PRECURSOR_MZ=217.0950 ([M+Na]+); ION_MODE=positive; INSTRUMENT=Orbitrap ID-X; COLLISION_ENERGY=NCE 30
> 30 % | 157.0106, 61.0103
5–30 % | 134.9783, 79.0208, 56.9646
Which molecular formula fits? C10H14N2O2.
